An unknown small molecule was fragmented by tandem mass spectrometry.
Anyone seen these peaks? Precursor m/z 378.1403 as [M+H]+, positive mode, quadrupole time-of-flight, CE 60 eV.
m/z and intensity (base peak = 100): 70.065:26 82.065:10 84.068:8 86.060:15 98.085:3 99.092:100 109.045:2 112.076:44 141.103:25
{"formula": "C17H20FN5O2S", "smiles": "CC(=O)N1CCN(Cc2nnc(C(=O)NCc3ccc(F)cc3)s2)CC1"}
